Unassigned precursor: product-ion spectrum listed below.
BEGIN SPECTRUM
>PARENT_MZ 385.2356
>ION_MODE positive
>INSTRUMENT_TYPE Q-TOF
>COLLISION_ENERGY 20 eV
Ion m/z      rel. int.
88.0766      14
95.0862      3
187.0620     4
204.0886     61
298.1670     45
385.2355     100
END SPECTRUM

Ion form [M+H]+; neutral M computed as 385.2356 - 1.0073 = 384.2283.
formula_candidates=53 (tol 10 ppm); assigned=C20H28N6O2; error=+2.5 ppm; rdbe=10
Explained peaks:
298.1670 C16H20N5O+, loss of morpholine (C4H9NO)
204.0886 C9H10N5O+, loss of C11H19NO
187.0620 C9H7N4O+, loss of C11H22N2O
88.0766 C4H10NO+, loss of C16H19N5O
Annotation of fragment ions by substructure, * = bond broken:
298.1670 *C1(CNC(=O)Nc2cnn(-c3ccccc3)n2)CCCCC1
204.0886 *NC(=O)Nc1cnn(-c2ccccc2)n1
187.0620 *C(=O)Nc1cnn(-c2ccccc2)n1
88.0766 *N1CCOCC1
The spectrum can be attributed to 1-{[1-(morpholin-4-yl)cyclohexyl]methyl}-3-(2-phenyl-2H-1,2,3-triazol-4-yl)urea, C20H28N6O2, O=C(NCC1(N2CCOCC2)CCCCC1)Nc1cnn(-c2ccccc2)n1.
